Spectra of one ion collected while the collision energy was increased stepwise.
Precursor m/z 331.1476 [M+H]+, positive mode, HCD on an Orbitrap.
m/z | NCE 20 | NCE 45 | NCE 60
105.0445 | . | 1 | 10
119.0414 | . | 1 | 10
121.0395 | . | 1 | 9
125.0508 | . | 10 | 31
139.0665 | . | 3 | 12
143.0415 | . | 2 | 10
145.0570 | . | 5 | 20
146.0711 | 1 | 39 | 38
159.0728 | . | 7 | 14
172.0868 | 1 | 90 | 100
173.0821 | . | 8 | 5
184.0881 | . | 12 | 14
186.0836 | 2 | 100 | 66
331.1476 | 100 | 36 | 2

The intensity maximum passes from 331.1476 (C16H17F2N6+) at low energy to 172.0868 (C10H10N3+) at high energy.
FRAGMENTS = 186.0836 C8H10F2N3+, 172.0868 C10H10N3+, 146.0711 C8H8N3+, 145.0570 C6H7F2N2+, 125.0508 C6H6FN2+
FORMULA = C16H16F2N6
SMILES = Cc1nc(C(F)F)cc(N2CCN(c3ncccc3C#N)CC2)n1
